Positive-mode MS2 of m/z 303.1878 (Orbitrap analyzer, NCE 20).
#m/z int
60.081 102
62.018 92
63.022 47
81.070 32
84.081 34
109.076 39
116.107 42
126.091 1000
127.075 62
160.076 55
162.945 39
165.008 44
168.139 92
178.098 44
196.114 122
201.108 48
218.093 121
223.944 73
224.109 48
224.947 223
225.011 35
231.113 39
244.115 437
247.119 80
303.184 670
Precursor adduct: [M+H]+
Neutral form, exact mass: 302.1806
What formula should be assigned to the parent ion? C15H25F2N2O2+
Determine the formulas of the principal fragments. 244.115 C12H16F2NO2+; 196.114 C11H15FNO+; 168.139 C10H18NO+; 126.091 C7H12NO+; 60.081 C3H10N+
Assign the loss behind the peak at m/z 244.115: C3H9N
Molecular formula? C15H24F2N2O2
What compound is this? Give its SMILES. CC(C)NC(=O)C1CCCC(NC(=O)C2C(C)C2(F)F)C1
